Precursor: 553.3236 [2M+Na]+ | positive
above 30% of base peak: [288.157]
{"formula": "C15H23NO3", "precursor_ion": "C30H46N2NaO6+", "instrument": "Bruker timsTOF Pro 2", "collision_energy": "20/40/60 eV combined", "ccs": "239.4"}
